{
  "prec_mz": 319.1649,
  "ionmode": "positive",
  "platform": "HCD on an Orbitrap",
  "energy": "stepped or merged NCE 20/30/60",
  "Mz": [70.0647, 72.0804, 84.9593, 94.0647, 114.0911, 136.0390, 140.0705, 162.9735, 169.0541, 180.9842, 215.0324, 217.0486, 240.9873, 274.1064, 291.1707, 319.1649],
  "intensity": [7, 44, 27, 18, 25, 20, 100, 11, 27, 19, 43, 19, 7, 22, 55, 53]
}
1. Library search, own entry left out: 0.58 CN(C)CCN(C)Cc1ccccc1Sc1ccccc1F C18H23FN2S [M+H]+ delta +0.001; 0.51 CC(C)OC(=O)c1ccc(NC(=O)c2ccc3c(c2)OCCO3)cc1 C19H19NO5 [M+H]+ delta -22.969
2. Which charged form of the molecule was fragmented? [M+H]+
3. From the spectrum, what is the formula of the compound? C17H22N2O4
4. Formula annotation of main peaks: 291.1707 C16H23N2O3+; 274.1064 C15H16NO4+; 140.0705 C7H10NO2+; 136.0390 C7H6NO2+; 114.0911 C6H12NO+; 94.0647 C6H8N+; 72.0804 C4H10N+; 70.0647 C4H8N+
5. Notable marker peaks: 70.0647 = pyrrolinium (proline/pyrrolidine immonium)
6. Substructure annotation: imide; tertiary amine; benzene ring; morpholine
7. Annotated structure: CCCOc1ccccc1N1C(=O)CC(N2CCOCC2)C1=O
